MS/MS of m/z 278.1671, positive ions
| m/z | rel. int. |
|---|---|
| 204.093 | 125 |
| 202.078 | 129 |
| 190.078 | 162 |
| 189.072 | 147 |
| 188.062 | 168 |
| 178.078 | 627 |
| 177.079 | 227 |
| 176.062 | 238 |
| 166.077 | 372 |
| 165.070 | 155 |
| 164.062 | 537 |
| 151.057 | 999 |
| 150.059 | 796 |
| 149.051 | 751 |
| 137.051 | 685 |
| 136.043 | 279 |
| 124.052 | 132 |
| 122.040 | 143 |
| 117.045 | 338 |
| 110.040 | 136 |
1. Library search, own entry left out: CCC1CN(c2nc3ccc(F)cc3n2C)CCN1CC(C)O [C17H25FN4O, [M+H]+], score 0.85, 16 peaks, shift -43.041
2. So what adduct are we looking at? [M+H]+
3. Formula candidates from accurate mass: C15H20FN3O (+2.8 ppm), C8H17F2N9 (+8.4 ppm), C12H24FN3OS (-9.3 ppm); 11 CHNOPSFCl formulas within 10 ppm
4. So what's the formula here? C15H20FN3O
5. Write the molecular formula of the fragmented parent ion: C15H21FN3O+
6. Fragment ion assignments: 150.059 C8H7FN2+, 149.051 C8H6FN2+, 137.051 C7H6FN2+
7. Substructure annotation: alcohol; benzene ring; imidazole; aryl fluoride
8. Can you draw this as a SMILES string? c1(N2CCCCC(CO)C2)nc2c(F)cccc2n1C
9. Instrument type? Bruker timsTOF Pro 2
10. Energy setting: 60 eV
11. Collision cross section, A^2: 160.1
